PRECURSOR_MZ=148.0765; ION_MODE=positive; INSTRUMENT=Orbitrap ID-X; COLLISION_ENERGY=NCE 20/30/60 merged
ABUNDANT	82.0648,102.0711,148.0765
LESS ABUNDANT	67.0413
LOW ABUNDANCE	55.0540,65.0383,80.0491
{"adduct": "[M+H]+", "formula": "C6H10FNO2", "smiles": "CN1CC(F)CC1C(=O)O"}
